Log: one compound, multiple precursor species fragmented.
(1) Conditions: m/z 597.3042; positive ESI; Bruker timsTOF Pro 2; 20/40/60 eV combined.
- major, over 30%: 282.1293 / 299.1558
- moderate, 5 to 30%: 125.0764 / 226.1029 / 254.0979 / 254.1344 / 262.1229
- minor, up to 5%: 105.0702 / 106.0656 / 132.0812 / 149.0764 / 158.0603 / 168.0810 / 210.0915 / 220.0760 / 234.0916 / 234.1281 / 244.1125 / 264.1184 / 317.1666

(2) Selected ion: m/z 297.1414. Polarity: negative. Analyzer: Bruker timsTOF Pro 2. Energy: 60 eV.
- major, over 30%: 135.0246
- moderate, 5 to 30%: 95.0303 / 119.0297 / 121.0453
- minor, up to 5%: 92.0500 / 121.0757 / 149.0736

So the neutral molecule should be 298.1485 from 597.3042 as [2M+H]+; 298.1487 from 297.1414 as [M-H]-.
Q: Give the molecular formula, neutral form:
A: C18H19FN2O
Q: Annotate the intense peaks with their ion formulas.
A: from the [M-H]- precursor, 135.0246 C8H4FO-, 121.0757 C7H9N2-, 121.0453 C8H6F-, 119.0297 C8H4F-, 95.0303 C6H4F-
Q: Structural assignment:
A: NCc1cccc(NC(=O)C2(c3ccc(F)cc3)CCC2)c1
Q: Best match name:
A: N-[3-(aminomethyl)phenyl]-1-(4-fluorophenyl)cyclobutane-1-carboxamide
